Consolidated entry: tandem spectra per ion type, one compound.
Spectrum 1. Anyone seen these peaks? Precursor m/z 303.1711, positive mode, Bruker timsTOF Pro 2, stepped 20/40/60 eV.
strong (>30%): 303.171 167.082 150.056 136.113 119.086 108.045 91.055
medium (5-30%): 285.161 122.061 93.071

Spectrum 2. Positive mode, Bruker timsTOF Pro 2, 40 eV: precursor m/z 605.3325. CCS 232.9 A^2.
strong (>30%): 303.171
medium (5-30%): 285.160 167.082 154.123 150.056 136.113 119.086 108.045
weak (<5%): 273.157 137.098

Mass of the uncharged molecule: 302.1638 from 303.1711 as [M+H]+; 302.1626 from 605.3325 as [2M+H]+.
FORMULA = C17H22N2O3
FRAGMENTS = from the [M+H]+ precursor, 167.082 C8H11N2O2+, 150.056 C8H8NO2+, 136.113 C9H14N+, 119.086 C9H11+, 108.045 C6H6NO+
SMILES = c1(=O)ccc(CCC(=O)NCC23CC2COC32CCC2)c[nH]1
